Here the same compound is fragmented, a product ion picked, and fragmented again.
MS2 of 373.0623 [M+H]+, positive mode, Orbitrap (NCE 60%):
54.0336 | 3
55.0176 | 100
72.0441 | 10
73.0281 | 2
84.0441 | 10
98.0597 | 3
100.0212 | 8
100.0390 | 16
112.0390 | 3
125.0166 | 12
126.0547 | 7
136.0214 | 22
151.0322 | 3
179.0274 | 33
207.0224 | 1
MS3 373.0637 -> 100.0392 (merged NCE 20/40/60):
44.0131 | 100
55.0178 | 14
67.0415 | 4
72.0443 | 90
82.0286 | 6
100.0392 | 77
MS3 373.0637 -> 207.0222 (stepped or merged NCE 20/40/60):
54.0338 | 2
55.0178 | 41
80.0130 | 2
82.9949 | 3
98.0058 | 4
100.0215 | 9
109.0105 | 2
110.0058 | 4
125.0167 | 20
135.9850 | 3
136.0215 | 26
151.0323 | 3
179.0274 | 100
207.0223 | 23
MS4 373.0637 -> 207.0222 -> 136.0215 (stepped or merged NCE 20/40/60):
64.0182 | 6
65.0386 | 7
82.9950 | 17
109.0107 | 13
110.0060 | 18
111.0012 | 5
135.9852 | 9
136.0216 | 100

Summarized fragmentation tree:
C13H17N4O5S2+ -(C9H11N3O3S2)-> C4H6NO2+
C13H17N4O5S2+ -(C4H10N2O3S)-> C9H7N2O2S+
1. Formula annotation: C13H16N4O5S2
2. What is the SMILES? CS(=O)(=O)NC(=O)CCNC(=O)CCc1nc(-c2ccsc2)no1
